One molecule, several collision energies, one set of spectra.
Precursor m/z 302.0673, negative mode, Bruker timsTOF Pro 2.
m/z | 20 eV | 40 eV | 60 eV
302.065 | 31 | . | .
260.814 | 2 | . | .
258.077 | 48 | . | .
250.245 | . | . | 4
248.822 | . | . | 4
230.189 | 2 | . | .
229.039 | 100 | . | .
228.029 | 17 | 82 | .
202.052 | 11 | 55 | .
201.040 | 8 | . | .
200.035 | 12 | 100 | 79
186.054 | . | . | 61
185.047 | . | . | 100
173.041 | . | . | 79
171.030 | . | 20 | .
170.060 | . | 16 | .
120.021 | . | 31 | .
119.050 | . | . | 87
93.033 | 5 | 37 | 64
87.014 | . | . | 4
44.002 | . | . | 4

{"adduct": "[M-H]-", "fragments": "258.077 C14H12NO4-; 229.039 C12H7NO4-; 228.029 C12H6NO4-; 120.021 C7H4O2-", "formula": "C15H13NO6", "name": "5-{[(1,3-dioxaindan-5-yl)formamido]methyl}-2-methylfuran-3-carboxylic acid", "smiles": "Cc1oc(CNC(=O)c2ccc3c(c2)OCO3)cc1C(=O)O"}
